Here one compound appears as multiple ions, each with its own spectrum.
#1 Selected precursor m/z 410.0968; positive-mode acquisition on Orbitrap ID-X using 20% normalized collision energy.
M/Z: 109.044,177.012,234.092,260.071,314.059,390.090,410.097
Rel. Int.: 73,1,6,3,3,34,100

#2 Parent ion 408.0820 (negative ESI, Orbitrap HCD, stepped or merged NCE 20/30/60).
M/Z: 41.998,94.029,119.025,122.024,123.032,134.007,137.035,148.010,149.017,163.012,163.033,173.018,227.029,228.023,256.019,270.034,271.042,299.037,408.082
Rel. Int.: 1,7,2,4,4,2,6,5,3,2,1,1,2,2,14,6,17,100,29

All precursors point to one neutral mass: 409.0895 from 410.0968 as [M+H]+; 409.0893 from 408.0820 as [M-H]-.
{"formula": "C21H16FN3O3S", "fragments": "from the [M+H]+ precursor, 390.090 C21H16N3O3S+; 234.092 C13H13FNO2+; 109.044 C7H6F+", "smiles": "Cn1cc(OCc2ccc(F)cc2)c(=O)cc1C(=O)Nc1nc2ccccc2s1"}
